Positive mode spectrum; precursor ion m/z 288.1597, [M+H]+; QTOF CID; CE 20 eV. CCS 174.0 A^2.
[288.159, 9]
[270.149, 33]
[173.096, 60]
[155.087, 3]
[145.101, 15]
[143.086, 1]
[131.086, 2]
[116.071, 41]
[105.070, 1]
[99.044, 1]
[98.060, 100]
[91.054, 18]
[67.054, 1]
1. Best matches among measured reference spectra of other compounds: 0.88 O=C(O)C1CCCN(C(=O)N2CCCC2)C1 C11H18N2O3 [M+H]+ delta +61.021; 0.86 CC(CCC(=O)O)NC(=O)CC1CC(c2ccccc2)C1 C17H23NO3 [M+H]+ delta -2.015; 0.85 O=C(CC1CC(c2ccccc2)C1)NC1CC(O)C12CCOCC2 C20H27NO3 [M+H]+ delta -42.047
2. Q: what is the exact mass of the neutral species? 287.1521
3. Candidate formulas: C17H21NO3 (+1.0 ppm), C14H22FNO4 (-3.0 ppm), C15H18FN5 (-7.7 ppm); 16 CHNOPSFCl formulas within 10 ppm
4. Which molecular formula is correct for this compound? C17H21NO3
5. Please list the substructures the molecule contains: carboxylic acid, amide, benzene ring
6. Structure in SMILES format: O=C(CC1CC(c2ccccc2)C1)NC1CC(C(=O)O)C1
